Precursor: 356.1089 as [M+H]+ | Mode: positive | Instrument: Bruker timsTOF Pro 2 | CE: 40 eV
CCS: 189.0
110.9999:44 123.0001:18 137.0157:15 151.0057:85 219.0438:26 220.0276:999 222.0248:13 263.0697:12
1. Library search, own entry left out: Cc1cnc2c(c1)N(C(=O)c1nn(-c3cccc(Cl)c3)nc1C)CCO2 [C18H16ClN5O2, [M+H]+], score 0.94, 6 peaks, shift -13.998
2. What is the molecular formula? C15H16ClF2N5O
3. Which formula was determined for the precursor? C15H17ClF2N5O+
4. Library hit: 1-[2-(3-chlorophenyl)-5-methyl-2H-1,2,3-triazole-4-carbonyl]-2-(difluoromethyl)piperazine
5. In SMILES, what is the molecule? Cc1nn(-c2cccc(Cl)c2)nc1C(=O)N1CCNCC1C(F)F
